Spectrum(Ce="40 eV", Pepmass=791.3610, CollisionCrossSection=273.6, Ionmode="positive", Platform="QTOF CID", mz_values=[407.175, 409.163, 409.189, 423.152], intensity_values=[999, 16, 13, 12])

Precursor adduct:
[2M+Na]+
What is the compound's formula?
C22H25FN2O3
Which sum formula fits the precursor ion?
C44H50F2N4NaO6+
